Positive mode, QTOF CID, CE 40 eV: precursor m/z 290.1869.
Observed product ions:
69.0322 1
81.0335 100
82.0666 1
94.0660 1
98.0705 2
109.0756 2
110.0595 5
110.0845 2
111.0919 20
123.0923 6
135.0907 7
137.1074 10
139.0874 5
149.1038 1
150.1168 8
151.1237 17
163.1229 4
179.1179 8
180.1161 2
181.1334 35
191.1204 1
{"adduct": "[M+H]+", "formula": "C16H23N3O2", "smiles": "Cc1nn(C)c(C)c1C1OCCC1CNCc1ccco1", "name": "[(furan-2-yl)methyl]({[(2S,3R)-2-(1,3,5-trimethyl-1H-pyrazol-4-yl)oxolan-3-yl]methyl})amine"}
